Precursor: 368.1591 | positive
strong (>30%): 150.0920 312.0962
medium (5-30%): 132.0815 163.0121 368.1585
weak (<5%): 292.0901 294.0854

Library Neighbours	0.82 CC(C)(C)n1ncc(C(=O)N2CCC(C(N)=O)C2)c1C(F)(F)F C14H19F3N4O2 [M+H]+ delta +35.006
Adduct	[M+H]+
Candidate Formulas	C18H20F3N3O2 (+2.9 ppm), C11H23FN7O4P (-4.1 ppm), C17H28ClF2NOS (-8.2 ppm), C18H26ClN3OS (+9.0 ppm), C10H22ClN9O4 (+9.5 ppm); 75 CHNOPSFCl formulas within 10 ppm
Formula	C18H20F3N3O2
Fragments	312.0962 C14H13F3N3O2+; 163.0121 C5H2F3N2O+
Smiles	CC(C)(C)n1ncc(C(=O)N2CC(CO)c3ccccc32)c1C(F)(F)F
Instrument	Bruker timsTOF Pro 2
Collision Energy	20 eV
Ccs	178.9
